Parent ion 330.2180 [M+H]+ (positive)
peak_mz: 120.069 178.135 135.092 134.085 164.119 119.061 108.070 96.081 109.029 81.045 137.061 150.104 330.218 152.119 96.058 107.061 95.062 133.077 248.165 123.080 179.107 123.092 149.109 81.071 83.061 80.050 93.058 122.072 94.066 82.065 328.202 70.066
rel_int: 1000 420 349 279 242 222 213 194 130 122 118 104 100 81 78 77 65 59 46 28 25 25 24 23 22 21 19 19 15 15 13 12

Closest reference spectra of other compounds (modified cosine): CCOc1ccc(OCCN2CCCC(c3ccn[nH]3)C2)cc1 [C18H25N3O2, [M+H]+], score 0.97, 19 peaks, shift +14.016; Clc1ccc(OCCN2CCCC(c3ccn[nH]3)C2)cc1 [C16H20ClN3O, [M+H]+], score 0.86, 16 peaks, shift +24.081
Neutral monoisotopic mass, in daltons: 329.2103
Suggest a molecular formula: C19H27N3O2
Contained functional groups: tertiary amine; benzene ring; piperidine; pyrazole
Propose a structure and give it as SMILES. CCCOc1ccc(OCCN2CCCC(c3ccn[nH]3)C2)cc1
Identified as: 1-[2-(4-propoxyphenoxy)ethyl]-3-(1H-pyrazol-5-yl)piperidine
MS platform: Bruker timsTOF Pro 2
CE: 40 eV
CCS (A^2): 189.1
